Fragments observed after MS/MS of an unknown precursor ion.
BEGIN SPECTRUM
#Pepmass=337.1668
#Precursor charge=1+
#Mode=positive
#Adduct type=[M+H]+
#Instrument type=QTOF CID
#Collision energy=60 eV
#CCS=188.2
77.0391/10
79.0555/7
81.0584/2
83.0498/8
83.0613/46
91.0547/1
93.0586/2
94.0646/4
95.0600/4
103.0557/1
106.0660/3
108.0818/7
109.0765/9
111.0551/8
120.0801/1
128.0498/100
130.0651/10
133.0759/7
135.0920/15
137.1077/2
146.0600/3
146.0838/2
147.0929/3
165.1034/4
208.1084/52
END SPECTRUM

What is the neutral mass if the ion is [M+H]+? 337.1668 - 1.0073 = 336.1595 Da.
Of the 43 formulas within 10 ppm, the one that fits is C19H20N4O2 (+2.7 ppm, RDBE 12).
Interpreting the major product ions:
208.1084 C10H14N3O2+, loss of C9H7N
135.0920 C8H11N2+, loss of C11H10N2O2
130.0651 C9H8N+, loss of C10H13N3O2
128.0498 C9H6N+, loss of C10H15N3O2
109.0765 C6H9N2+, loss of C13H12N2O2
83.0613 C4H7N2+, loss of C15H14N2O2
77.0391 C6H5+, loss of C13H16N4O2; phenyl
These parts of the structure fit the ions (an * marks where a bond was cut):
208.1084 *C(=O)NC1CCOC(c2cncn2C)C1
130.0651 *c1nccc2ccccc12
128.0498 *c1nccc2ccccc12
109.0765 *CC(*)c1cncn1C
Our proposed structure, Cn1cncc1C1CC(NC(=O)c2nccc3ccccc23)CCO1, matches the formula C19H20N4O2.
